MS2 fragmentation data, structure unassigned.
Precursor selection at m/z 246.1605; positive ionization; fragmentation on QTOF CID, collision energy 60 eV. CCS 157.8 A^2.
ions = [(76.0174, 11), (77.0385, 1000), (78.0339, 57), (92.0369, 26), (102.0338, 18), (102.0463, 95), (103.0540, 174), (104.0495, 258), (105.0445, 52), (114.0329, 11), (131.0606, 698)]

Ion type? [M+H]+. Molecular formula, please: C14H19N3O. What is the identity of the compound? 6-[(5-methyl-1,4-oxazepan-4-yl)methyl]-1H-indazole. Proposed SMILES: CC1CCOCCN1Cc1ccc2cn[nH]c2c1.
